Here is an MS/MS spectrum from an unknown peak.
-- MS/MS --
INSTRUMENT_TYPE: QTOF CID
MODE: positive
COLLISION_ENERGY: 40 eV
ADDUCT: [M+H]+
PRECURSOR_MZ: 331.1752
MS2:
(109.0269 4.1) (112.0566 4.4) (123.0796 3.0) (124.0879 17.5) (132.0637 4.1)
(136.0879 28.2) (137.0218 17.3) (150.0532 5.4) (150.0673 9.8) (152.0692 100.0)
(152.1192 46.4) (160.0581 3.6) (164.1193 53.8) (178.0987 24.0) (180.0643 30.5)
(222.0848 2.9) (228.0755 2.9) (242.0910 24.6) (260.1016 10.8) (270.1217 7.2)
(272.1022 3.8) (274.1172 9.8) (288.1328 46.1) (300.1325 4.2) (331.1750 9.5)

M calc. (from [M+H]+): 331.1752 - 1.0073 = 330.1679 Da
Of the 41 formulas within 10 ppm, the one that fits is C15H21F3N4O (+3.6 ppm, RDBE 6).
Which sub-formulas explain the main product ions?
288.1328 C13H17F3N3O+, loss of C2H5N
274.1172 C12H15F3N3O+, loss of C3H7N
260.1016 C11H13F3N3O+, loss of C4H9N
242.0910 C11H11F3N3+, loss of C4H11NO
180.0643 C7H9F3NO+, loss of C8H13N3
178.0987 C9H12N3O+, loss of C6H10F3N
152.0692 C6H9F3N+, loss of C9H13N3O
150.0673 C7H8N3O+, loss of C8H14F3N
137.0218 C5H4F3O+, loss of C10H18N4
Fragment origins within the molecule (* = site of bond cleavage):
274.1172 *C(C(=O)Nc1cc(C2CC2)n(CC)n1)C(*)C(F)(F)F
180.0643 *C(=O)C1CN(C)CC1C(F)(F)F
178.0987 *C(=O)Nc1cc(C2CC2)n(CC)n1
152.0692 *C1CN(C)CC1C(F)(F)F
Everything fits (3S,4S)-N-(5-cyclopropyl-1-ethyl-1H-pyrazol-3-yl)-1-methyl-4-(trifluoromethyl)pyrrolidine-3-carboxamide, C15H21F3N4O, SMILES C(=O)(Nc1cc(C2CC2)n(CC)n1)C1CN(C)CC1C(F)(F)F.
